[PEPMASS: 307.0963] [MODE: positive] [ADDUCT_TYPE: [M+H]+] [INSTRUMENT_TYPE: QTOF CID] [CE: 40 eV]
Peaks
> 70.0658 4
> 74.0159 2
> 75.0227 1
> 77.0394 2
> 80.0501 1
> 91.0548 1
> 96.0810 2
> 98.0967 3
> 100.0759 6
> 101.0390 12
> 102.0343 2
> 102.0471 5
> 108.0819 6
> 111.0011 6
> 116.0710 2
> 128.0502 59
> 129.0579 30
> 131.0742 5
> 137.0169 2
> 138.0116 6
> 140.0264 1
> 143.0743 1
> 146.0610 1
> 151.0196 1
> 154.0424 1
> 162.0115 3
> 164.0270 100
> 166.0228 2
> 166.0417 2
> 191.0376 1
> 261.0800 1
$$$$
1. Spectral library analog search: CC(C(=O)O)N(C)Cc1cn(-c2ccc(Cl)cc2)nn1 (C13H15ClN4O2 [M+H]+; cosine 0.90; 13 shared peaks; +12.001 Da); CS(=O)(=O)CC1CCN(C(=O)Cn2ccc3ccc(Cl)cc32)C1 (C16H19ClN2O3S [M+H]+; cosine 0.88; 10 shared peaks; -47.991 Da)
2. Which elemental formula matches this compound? C14H15ClN4O2
3. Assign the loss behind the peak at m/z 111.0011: C8H12N4O2
4. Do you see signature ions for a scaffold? 77.0394 = phenyl; 70.0658 = pyrrolinium (proline/pyrrolidine immonium)
5. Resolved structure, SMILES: O=C(O)C1CCCN1Cc1cn(-c2ccc(Cl)cc2)nn1
6. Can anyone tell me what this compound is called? (2R)-1-{[1-(4-chlorophenyl)-1H-1,2,3-triazol-4-yl]methyl}pyrrolidine-2-carboxylic acid
